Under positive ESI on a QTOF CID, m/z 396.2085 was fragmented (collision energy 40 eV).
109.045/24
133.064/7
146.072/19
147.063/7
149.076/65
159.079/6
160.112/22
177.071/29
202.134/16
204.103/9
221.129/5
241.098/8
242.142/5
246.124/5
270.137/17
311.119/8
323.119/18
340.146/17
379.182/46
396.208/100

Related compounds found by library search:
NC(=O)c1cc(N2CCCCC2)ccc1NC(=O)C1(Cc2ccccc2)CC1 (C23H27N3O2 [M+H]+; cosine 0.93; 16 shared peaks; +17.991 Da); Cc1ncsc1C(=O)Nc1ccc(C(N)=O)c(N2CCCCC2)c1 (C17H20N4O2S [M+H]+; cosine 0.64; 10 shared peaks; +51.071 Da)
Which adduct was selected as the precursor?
[M+H]+
Give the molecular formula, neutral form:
C23H26FN3O2
Determine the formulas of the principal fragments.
379.182 C23H24FN2O2+, 177.071 C11H10FO+, 160.112 C11H14N+, 149.076 C10H10F+, 109.045 C7H6F+
Observed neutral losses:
H3N (ammonia) to 379.182
Is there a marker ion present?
109.045 = fluorobenzyl
Annotated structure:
NC(=O)c1cc(N2CCCCC2)ccc1NC(=O)C1(Cc2ccccc2F)CC1
